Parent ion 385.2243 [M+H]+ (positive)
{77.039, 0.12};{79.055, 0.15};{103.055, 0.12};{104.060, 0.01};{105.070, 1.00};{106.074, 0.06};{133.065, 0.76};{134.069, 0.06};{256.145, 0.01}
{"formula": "C21H28N4O3", "fragments": "133.065 C9H9O+, 105.070 C8H9+, 79.055 C6H7+", "diagnostic_ions": "77.039 = phenyl", "smiles": "COCCn1ccc(NC(=O)C2CCCN(C(=O)c3cc(C)cc(C)c3)C2)n1", "instrument": "Bruker timsTOF Pro 2", "collision_energy": "60 eV", "ccs": "198.9"}
